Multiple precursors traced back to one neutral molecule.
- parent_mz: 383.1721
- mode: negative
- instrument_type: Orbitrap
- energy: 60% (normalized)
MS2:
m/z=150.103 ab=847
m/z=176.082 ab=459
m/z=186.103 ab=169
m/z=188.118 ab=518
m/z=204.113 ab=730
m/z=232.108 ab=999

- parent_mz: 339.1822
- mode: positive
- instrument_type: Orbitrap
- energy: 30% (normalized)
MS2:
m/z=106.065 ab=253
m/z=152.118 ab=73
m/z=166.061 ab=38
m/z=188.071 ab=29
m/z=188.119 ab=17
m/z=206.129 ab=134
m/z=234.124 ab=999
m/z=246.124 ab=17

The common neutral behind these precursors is 338.1739 from 383.1721 as [M+HCOO]-, 338.1749 from 339.1822 as [M+H]+.
formula	C19H22N4O2
fragments	from the [M+HCOO]- precursor, 232.108 C12H14N3O2-, 204.113 C11H14N3O-, 188.118 C11H14N3-, 176.082 C9H10N3O-, 150.103 C8H12N3-
smiles	C1C(=O)N(c2ccccc2)CC1C(=O)Nc1cc(C2CCCC2)[nH]n1
